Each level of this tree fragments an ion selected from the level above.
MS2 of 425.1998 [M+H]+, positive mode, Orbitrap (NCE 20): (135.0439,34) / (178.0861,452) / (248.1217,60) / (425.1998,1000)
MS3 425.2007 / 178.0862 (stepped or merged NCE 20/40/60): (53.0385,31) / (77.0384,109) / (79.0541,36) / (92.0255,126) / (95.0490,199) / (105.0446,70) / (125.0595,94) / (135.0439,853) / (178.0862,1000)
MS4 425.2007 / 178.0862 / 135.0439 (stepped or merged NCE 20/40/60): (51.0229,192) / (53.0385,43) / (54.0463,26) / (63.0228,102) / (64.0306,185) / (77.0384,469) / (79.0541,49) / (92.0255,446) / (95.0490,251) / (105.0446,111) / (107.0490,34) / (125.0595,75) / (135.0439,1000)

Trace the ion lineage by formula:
C23H29N4O2S+, minus C13H17N3S gives C10H12NO2+, minus C2H5N gives C8H7O2+
- State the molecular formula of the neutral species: C23H28N4O2S
- Best-matching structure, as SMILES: COc1ccc(C(=O)NCCN2CCN(c3nc4c(C)c(C)ccc4s3)CC2)cc1
